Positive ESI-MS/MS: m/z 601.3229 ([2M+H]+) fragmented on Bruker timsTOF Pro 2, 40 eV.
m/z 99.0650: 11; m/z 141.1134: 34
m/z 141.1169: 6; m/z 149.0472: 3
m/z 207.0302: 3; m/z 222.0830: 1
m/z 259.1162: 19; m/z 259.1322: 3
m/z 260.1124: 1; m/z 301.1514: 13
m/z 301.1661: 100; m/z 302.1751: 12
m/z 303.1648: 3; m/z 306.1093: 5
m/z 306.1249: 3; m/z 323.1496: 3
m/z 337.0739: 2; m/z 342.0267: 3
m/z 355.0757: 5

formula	C16H20N4O2
fragments	301.1661 C16H21N4O2+; 141.1134 C6H13N4+; 99.0650 C3H7N4+
rdbe	9
smiles	CC(C)n1cnnc1CNC(=O)C1CCOc2ccccc21
